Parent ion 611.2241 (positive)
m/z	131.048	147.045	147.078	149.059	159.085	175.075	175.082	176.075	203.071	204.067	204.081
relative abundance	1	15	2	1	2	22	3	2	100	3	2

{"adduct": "[2M+H]+", "neutral_mass": "305.1086", "formula": "C16H19NO3S", "rdbe": "8", "smiles": "CCOc1ccc2c(c1)C=C(C(=O)N1CCSCC1)CO2", "instrument": "Bruker timsTOF Pro 2", "collision_energy": "60 eV", "ccs": "238.1"}
